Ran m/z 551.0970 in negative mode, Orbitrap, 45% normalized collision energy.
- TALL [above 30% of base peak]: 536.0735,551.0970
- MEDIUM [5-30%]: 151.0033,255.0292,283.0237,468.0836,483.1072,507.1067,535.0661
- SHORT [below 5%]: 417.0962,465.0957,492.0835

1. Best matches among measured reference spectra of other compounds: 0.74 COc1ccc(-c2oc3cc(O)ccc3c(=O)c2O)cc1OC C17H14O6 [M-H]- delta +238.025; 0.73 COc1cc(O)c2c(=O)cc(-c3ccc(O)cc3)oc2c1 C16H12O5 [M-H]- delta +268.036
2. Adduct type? [M-H]-
3. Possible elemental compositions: C24H25FN2O8S2 (+1.2 ppm), C26H25N4O4PS2 (-2.2 ppm), C31H20O10 (-2.5 ppm), C12H26ClF4N8O6PS (-2.8 ppm), C14H18ClF5N10O6 (+4.2 ppm); 399 CHNOPSFCl formulas within 5 ppm
4. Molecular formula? C31H20O10
5. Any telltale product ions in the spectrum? 151.0033 = flavonoid A-ring RDA ion (1,3A-)
6. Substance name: 4'-O-Methylochnaflavone
7. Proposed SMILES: COc1ccc(-c2cc(=O)c3c(O)cc(O)cc3o2)cc1Oc1ccc(-c2cc(=O)c3c(O)cc(O)cc3o2)cc1
8. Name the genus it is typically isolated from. Ochna
